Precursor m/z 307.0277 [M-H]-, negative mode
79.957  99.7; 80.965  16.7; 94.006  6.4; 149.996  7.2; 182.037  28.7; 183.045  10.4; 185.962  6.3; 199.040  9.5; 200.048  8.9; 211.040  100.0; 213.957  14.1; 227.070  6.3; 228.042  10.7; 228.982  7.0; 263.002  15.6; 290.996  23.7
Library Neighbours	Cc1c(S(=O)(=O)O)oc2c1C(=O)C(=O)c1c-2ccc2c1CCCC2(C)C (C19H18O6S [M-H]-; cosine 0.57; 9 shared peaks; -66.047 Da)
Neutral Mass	308.0355
Formula	C14H12O6S
Fragments	211.040 C13H7O3-, 182.037 C12H6O2-, 79.957 O3S-
Diagnostic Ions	79.957 = SO3 radical anion
Smiles	COc1cc(O)c(C(=O)c2ccccc2)cc1S(=O)(=O)O
Name	Sulisobenzone
Instrument	Orbitrap ID-X
Collision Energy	NCE 60%
